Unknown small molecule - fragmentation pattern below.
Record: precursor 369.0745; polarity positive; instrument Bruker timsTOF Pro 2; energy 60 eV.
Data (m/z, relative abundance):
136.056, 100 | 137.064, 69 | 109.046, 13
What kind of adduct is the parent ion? [M+H]+. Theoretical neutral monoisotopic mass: 368.0665. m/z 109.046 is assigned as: C7H6F+. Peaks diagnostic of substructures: 109.046 = fluorobenzyl. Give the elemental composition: C16H17FN2O3S2. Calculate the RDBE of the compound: 9. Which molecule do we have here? N-(2-{5-[(5-fluoro-2,3-dihydro-1H-indol-1-yl)sulfonyl]thiophen-2-yl}ethyl)acetamide. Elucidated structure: C(C)(=O)NCCc1ccc(S(=O)(=O)N2CCc3cc(F)ccc32)s1.
